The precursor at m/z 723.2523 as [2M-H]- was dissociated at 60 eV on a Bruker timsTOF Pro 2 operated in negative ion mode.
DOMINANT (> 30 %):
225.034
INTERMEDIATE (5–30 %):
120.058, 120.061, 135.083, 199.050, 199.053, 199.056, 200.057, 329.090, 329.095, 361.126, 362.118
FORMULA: C18H22N2O4S
SMILES: COc1ccc(C)cc1CC(=O)Nc1cc(S(N)(=O)=O)cc(C)c1C
